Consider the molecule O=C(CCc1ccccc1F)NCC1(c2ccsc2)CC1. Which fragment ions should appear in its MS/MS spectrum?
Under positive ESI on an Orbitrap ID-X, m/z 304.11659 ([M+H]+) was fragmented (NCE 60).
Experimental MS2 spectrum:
70.06478 (321, C4H8N+), 97.01035 (770, C5H5S+), 103.05391 (737, C8H7+), 109.01039 (293, C6H5S+), 109.04454 (375, C7H6F+), 123.06018 (999, C8H8F+), 137.04180 (414, C8H9S+), 154.06834 (439, C8H12NS+)
